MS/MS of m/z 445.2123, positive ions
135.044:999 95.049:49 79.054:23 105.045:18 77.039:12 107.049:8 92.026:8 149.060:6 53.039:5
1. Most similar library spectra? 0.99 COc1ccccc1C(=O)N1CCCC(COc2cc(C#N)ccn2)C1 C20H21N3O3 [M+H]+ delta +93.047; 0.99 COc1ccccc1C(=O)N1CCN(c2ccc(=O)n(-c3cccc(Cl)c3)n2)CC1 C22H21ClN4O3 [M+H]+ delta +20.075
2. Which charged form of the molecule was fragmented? [M+H]+
3. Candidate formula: C27H28N2O4
4. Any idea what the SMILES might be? CCOc1ccc(C(CNC(=O)c2ccccc2OC)c2c[nH]c3ccccc23)cc1OC
5. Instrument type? Orbitrap ID-X
6. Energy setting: 60% (normalized)
